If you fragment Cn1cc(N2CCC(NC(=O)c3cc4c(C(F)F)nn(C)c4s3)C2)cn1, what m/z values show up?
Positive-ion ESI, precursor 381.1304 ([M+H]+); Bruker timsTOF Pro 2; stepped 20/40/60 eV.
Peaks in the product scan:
381.1304:0.733|361.1237:0.048|215.0093:1.000|187.0150:0.065|150.1033:0.116|149.0959:0.025|148.0868:0.030|145.9875:0.079|110.0065:0.033|108.0560:0.048
CCS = 195.4
